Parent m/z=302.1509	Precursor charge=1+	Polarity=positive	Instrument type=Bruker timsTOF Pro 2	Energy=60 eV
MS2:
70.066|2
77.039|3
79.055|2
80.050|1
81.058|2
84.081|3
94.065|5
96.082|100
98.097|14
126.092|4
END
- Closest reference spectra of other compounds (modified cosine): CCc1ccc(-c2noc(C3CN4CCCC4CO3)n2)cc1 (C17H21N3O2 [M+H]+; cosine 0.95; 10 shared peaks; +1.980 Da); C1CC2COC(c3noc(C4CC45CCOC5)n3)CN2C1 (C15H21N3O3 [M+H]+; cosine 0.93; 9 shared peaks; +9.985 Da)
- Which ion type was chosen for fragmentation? [M+H]+
- Formula: C16H19N3O3
- Proposed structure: o1nc(-c2ccccc2OC)nc1C1CN2CCCC2CO1
